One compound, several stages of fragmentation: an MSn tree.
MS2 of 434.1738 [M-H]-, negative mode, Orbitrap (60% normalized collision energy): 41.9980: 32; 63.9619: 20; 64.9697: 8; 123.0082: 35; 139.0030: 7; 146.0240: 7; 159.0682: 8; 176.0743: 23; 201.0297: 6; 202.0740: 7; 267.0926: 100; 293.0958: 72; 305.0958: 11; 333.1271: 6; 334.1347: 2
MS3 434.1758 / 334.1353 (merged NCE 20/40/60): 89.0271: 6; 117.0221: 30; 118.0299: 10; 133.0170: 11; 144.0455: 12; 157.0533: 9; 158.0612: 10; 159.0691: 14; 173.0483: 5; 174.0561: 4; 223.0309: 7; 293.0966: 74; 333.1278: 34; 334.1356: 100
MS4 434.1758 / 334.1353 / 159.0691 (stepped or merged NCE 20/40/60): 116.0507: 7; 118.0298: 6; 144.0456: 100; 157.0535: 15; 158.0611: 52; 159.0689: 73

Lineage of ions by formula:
C21H28N3O5S-, minus C4H6NO2 gives C17H22N2O3S-
1. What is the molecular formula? C21H29N3O5S
2. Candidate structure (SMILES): CCc1noc(NC(C)=O)c1-c1ccc(OC)c(S(=O)(=O)NC2CCCCCC2)c1
3. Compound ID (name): N-{4-[3-(CYCLOHEPTYLSULFAMOYL)-4-METHOXYPHENYL]-3-ETHYL-1,2-OXAZOL-5-YL}ACETAMIDE
